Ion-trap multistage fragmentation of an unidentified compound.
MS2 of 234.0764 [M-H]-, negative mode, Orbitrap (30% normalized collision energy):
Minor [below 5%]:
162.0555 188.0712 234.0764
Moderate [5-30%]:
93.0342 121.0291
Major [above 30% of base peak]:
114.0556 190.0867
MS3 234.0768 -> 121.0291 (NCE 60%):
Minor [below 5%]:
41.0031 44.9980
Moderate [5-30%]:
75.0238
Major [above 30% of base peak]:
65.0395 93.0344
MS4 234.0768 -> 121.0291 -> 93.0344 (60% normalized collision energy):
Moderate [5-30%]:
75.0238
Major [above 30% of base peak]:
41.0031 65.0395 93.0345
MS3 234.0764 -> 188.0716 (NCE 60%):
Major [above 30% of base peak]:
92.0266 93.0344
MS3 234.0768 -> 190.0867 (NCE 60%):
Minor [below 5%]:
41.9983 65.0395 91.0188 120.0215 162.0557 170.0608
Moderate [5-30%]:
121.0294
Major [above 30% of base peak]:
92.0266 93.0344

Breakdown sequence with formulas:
C12H12NO4- -(C5H7NO2)-> C7H5O2- -(CO)-> C6H5O-
C12H12NO4- -(CH2O2)-> C11H10NO2-
C12H12NO4- -(CO2)-> C11H12NO2-
{"formula": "C12H13NO4", "smiles": "c1cccc(O)c1C(=O)N1CCCC1C(=O)O"}
